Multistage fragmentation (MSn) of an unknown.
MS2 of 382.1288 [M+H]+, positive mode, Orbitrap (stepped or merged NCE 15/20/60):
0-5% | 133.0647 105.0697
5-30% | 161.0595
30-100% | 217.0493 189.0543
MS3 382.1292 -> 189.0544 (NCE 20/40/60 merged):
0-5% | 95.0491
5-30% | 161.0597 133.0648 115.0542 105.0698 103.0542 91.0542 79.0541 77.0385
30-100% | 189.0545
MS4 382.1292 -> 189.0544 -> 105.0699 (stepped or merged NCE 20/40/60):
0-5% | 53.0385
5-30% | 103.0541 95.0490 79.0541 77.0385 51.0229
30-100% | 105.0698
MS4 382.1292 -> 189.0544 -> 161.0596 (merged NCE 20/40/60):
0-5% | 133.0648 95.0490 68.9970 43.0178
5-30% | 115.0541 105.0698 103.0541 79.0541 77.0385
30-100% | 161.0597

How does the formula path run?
C21H20NO6+ -(C10H11NO3)-> C11H9O3+ -(C3O3)-> C8H9+
C21H20NO6+ -(C10H11NO3)-> C11H9O3+ -(CO)-> C10H9O2+
What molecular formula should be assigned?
C21H19NO6
Library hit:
EiM07-28439
Structure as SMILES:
Cc1c(CC(=O)NC(Cc2ccccc2)C(=O)O)c(=O)oc2cc(O)ccc12
